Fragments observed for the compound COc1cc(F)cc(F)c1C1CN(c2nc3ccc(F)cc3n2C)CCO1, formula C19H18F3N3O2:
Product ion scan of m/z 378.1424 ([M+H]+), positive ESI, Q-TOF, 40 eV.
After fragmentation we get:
192.0937=100,
150.0596=16,
165.0738=9,
176.0625=7,
378.1431=5,
191.0861=5,
178.0776=5,
164.0678=5,
334.1165=4,
177.0697=4,
313.1018=3,
149.0517=3,
318.0855=3,
298.0799=3,
137.0518=2,
333.1080=2
